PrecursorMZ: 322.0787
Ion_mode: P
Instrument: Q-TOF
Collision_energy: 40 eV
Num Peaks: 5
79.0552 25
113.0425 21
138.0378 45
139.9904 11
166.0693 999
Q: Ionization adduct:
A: [M+H]+
Q: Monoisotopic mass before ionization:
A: 321.0703
Q: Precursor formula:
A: C15H17ClN3OS+
Q: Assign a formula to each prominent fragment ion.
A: 166.0693 C9H12NS+, 138.0378 C7H8NS+
Q: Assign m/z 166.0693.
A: C9H12NS+
Q: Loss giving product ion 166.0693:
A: C6H5ClN2O
Q: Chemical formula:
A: C15H16ClN3OS
Q: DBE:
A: 9
Q: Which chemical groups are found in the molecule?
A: amide, pyridine, thiazole, aryl chloride
Q: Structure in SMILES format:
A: O=C(NCCc1nc2c(s1)CCCC2)c1ccc(Cl)cn1
Q: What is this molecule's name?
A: 5-chloro-N-[2-(4,5,6,7-tetrahydro-1,3-benzothiazol-2-yl)ethyl]pyridine-2-carboxamide
